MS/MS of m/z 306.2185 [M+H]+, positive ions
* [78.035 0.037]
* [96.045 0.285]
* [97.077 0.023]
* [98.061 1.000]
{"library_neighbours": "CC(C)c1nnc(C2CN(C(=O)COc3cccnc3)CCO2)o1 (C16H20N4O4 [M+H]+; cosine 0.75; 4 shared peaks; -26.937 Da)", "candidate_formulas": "C17H27N3O2 (+2.9 ppm), C16H32ClNO2 (-3.1 ppm), C12H28ClN7 (+5.7 ppm); 9 CHNOPSFCl formulas within 10 ppm", "formula": "C17H27N3O2", "fragments": "98.061 C5H8NO+, 96.045 C5H6NO+, 78.035 C5H4N+", "groups": "amide, secondary amine, pyridine", "name": "N-[2-(cycloheptylamino)ethyl]-3-(2-oxo-1,2-dihydropyridin-1-yl)propanamide", "smiles": "O=C(CCn1ccccc1=O)NCCNC1CCCCCC1", "instrument": "Bruker timsTOF Pro 2", "collision_energy": "60 eV", "ccs": "170.7"}
